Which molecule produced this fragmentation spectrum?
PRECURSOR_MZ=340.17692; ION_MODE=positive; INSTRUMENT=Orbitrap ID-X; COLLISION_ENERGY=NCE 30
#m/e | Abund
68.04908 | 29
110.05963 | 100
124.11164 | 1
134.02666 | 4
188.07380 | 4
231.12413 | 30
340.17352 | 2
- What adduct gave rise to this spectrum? [M+H]+
- Anyone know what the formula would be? C18H21N5O2
- Deduced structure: Cc1noc(C)c1CN1CCCC(c2nc(-c3ccncc3)no2)C1
